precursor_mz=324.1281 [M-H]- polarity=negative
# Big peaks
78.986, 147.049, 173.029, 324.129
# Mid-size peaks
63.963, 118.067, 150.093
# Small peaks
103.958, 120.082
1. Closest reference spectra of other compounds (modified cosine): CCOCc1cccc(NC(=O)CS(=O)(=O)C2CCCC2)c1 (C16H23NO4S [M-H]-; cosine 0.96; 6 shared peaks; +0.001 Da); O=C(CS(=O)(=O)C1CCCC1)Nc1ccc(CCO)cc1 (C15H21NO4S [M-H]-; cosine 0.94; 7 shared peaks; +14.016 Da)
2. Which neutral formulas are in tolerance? C15H21FN3O2P (-0.5 ppm), C16H23NO4S (+1.8 ppm), C15H26Cl2FNO (-6.7 ppm), C16H20FNO5 (+8.7 ppm); 38 CHNOPSFCl formulas within 10 ppm
3. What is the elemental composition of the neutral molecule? C16H23NO4S
4. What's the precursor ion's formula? C16H22NO4S-
5. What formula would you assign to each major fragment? 173.029 C7H9O3S-; 147.049 C6H11O2S-; 78.986 CH3O2S-
6. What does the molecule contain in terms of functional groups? amide, sulfone, methoxy, benzene ring
7. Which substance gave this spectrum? 2-(cyclopentanesulfonyl)-N-[3-(1-methoxyethyl)phenyl]acetamide
8. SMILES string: COC(C)c1cccc(NC(=O)CS(=O)(=O)C2CCCC2)c1
9. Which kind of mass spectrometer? Bruker timsTOF Pro 2
10. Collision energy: 20/40/60 eV combined
11. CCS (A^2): 181.9
